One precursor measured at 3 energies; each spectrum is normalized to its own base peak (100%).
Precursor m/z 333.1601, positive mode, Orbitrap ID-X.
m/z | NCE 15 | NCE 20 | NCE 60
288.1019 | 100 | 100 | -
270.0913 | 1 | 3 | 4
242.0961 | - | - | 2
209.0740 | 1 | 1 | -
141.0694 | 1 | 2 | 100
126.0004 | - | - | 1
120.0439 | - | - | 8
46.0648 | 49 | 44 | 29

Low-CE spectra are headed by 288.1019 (C19H14NO2+); high-CE spectra are headed by 141.0694 (C11H9+).
adduct	[M+H]+
formula	C21H20N2O2
name	N,N-dimethyl-2-[(1-naphthylacetyl)amino]benzamide
smiles	CN(C)C(=O)c1ccccc1NC(=O)Cc1cccc2ccccc12
